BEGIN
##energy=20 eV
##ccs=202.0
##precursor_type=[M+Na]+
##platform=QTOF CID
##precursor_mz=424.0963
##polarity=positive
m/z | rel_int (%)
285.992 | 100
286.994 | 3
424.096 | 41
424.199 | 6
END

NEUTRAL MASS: 401.1064
FORMULA: C18H24ClNO5S
GROUPS: methoxy, sulfonamide, benzene ring, aryl chloride
SMILES: COc1cc(Cl)c(S(=O)(=O)N2CC3(CCOCC3)C2C2CC2)cc1OC
